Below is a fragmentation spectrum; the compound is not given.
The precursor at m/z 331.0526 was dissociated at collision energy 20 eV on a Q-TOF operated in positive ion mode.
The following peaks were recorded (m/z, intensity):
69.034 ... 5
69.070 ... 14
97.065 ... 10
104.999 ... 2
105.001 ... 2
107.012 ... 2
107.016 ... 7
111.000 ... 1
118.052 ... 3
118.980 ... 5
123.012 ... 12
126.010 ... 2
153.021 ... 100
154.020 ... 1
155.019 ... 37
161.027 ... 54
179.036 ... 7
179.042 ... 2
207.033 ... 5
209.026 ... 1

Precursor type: [M+H]+. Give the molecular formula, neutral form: C13H15ClN2O4S. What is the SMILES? C(CCO)S(=O)(=O)C(C)c1nc(-c2ccc(Cl)cc2)no1. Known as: 3-{1-[3-(4-chlorophenyl)-1,2,4-oxadiazol-5-yl]ethanesulfonyl}propan-1-ol.
